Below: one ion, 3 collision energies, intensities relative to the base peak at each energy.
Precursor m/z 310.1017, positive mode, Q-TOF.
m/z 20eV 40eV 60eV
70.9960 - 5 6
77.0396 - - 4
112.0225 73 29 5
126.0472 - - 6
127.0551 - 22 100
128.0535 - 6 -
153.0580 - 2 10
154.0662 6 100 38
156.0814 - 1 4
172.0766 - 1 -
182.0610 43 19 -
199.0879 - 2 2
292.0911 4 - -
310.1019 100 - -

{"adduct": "[M+H]+", "formula": "C17H15N3OS", "smiles": "Cc1nc(CNC(=O)c2cncc(-c3ccccc3)c2)cs1"}
